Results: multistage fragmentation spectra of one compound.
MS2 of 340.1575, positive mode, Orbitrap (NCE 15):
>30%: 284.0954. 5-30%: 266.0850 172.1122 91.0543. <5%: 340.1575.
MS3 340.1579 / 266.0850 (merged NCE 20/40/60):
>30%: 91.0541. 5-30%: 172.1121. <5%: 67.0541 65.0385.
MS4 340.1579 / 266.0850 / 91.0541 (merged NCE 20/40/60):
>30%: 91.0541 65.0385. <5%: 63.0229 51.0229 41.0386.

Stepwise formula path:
C17H26NO4S+, minus C4H10O gives C13H16NO3S+, minus C6H9NO3S gives C7H7+
Question: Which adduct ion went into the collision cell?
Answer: [M+H]+
Question: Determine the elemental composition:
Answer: C17H25NO4S
Question: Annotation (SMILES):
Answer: CC(C)COC(=O)N1CCC(S(=O)(=O)Cc2ccccc2)CC1
